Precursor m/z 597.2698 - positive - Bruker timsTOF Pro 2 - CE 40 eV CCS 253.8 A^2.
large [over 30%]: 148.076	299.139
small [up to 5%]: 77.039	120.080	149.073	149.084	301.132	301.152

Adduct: [2M+H]+
Formula: C17H18N2O3
Precursor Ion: C34H37N4O6+
Fragments: 299.139 C17H19N2O3+, 148.076 C9H10NO+, 120.080 C8H10N+
Rdbe: 10
Smiles: c1cc(NC(C)=O)ccc1OC(=O)N(C)c1ccc(C)cc1
